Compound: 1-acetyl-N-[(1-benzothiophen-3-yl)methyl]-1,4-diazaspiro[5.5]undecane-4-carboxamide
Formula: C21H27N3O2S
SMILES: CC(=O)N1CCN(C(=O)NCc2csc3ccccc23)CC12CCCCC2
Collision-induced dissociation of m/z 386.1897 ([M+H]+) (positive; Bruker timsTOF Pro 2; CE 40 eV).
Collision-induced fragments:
86.060 Th / 46 C4H8NO+
87.055 Th / 5 C3H7N2O+
95.086 Th / 6 C7H11+
99.055 Th / 3 C4H7N2O+
147.027 Th / 100 C9H7S+
149.022 Th / 5
197.165 Th / 5 C11H21N2O+
CCS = 192.1
